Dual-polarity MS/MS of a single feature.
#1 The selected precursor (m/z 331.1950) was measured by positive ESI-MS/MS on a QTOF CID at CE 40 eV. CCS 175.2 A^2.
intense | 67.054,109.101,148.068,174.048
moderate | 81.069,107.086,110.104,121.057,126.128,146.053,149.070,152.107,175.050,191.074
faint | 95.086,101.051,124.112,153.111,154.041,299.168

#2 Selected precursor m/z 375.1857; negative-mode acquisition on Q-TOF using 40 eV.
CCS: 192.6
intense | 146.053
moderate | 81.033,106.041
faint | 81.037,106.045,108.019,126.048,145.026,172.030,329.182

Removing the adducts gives 330.1877 from 331.1950 as [M+H]+, 330.1875 from 375.1857 as [M+HCOO]-.
- Top-ranked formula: C15H24F2N4O2
- Major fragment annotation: from the [M+H]+ precursor, 174.048 C6H6F2N3O+, 152.107 C9H14NO+, 148.068 C5H8F2N3+, 109.101 C8H13+, 67.054 C5H7+
- Molecular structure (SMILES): COCCC1(CNC(=O)Nc2cnn(CC(F)F)c2)CCCC1
